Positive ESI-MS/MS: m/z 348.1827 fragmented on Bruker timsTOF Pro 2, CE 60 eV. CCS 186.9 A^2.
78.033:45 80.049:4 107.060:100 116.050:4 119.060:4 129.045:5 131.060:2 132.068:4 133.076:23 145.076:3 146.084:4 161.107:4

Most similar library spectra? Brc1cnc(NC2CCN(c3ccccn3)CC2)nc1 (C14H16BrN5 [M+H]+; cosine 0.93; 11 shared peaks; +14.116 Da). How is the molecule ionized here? [M+H]+. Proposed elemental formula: C20H21N5O. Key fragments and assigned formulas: 133.076 C8H9N2+; 129.045 C8H5N2+; 107.060 C6H7N2+; 80.049 C5H6N+; 78.033 C5H4N+. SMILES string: CN(C(=O)c1cnc2ccccc2n1)C1CCN(c2ccccn2)CC1.
